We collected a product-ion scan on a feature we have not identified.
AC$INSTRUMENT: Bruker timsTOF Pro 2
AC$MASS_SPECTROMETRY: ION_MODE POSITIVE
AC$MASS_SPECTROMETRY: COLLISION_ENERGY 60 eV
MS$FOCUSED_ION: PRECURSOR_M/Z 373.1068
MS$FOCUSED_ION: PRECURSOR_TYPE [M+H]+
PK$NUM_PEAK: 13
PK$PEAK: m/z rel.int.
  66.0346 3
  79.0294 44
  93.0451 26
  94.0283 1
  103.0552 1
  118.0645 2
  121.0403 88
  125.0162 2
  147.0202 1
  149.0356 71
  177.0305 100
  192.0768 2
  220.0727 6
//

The [M+H]+ assignment implies a neutral mass of 373.1068 - 1.0073 = 372.0995 Da.
10 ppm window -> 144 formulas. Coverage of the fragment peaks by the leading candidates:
C13H14F2N6O5 +0.4 ppm, 100%
C15H20N2O7S +1.1 ppm, 100%
C18H17ClN4O3 +1.6 ppm, 100%
C17H17N4O4P +2.1 ppm, 100%
C16H16N6O3S -2.5 ppm, 100%
While C18H17ClN4O3 and C13H14F2N6O5 explain an equal share of the peaks, the assignment goes to C18H17ClN4O3 (+1.6 ppm, RDBE 12).
Annotated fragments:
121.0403 C6H5N2O+, loss of C12H13ClN2O2
93.0451 C5H5N2+, loss of C13H13ClN2O3
79.0294 C4H3N2+, loss of C14H15ClN2O3
66.0346 C4H4N+, loss of C14H14ClN3O3
Verdict: C1CNC(c2ccccc2Cl)CN1C(=O)c1cnc2c(c1)NC(=O)CO2 (formula C18H17ClN4O3).
